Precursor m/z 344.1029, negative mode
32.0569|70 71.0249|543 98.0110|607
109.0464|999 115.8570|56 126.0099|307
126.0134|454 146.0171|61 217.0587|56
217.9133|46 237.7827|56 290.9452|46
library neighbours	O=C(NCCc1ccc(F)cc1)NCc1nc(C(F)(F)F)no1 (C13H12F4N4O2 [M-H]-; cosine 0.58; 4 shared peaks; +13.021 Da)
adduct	[M-H]-
neutral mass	345.1100
formula	C15H15F4N3O2
groups	amide; benzene ring; trifluoromethyl; aryl fluoride
smiles	CC(CC(=O)NCc1nc(C(F)(F)F)no1)Cc1cccc(F)c1
instrument	Bruker timsTOF Pro 2
collision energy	60 eV
ccs	177.1
